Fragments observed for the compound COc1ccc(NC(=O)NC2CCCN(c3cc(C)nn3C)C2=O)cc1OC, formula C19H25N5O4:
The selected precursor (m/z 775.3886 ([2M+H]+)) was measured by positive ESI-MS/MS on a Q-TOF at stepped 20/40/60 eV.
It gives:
Mass Height
164.1193 126
191.1289 23
209.1396 399
388.1986 999
Ion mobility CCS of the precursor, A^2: 267.1
